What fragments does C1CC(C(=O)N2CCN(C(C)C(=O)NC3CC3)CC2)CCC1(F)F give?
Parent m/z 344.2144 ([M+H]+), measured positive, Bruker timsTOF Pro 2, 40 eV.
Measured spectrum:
x 99.0612 | rel 175 | assignment C6H8F+
x 113.1082 | rel 514 | assignment C6H13N2+
x 119.0675 | rel 93 | assignment C6H9F2+
x 170.0981 | rel 39 | assignment C9H13FNO+
x 190.1044 | rel 22 | assignment C9H14F2NO+
x 196.1140 | rel 34
x 216.1205 | rel 238 | assignment C11H16F2NO+
x 239.1565 | rel 279
x 259.1627 | rel 1000 | assignment C13H21F2N2O+
Collision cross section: 191.6
